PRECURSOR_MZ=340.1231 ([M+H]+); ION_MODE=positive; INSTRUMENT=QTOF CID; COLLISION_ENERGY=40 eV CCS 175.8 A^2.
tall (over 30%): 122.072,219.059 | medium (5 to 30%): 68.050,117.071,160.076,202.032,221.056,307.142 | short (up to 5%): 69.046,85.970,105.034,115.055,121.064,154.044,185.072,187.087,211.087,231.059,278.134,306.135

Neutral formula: C17H17N5OS
Any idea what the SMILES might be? Cc1c(-c2ccccc2)[nH]c(SCc2nc(C3CC3)n[nH]2)nc1=O
